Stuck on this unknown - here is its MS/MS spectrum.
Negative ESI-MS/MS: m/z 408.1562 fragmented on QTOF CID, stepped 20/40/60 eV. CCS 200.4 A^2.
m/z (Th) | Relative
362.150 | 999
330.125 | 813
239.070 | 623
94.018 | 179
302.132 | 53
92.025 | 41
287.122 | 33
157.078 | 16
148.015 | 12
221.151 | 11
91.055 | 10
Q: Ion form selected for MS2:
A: [M+HCOO]-
Q: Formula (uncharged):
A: C21H21N3O3
Q: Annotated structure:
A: COC(=O)C(Cc1ccccc1)NC(=O)c1cnn(Cc2ccccc2)c1
